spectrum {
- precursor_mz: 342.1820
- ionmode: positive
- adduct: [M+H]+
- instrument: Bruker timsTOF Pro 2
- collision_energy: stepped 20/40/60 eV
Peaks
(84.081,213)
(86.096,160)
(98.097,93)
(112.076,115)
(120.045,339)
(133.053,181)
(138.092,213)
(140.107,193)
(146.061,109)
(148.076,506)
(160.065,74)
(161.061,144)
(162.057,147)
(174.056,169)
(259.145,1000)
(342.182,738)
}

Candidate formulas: C19H23N3O3 (+2.3 ppm), C14H29F2N3S2 (-7.0 ppm), C16H27N3O3S (-7.6 ppm); 41 CHNOPSFCl formulas within 10 ppm. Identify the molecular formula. C19H23N3O3. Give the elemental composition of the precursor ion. C19H24N3O3+. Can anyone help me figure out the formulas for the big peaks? 259.145 C15H19N2O2+, 174.056 C10H8NO2+, 148.076 C9H10NO+, 140.107 C8H14NO+, 138.092 C8H12NO+, 133.053 C8H7NO+, 120.045 C7H6NO+, 84.081 C5H10N+. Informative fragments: 84.081 = tetrahydropyridinium (piperidine type). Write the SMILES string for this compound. Cc1cc(CN2CC(C(=O)N3CCCCC3)Oc3ccccc32)no1.
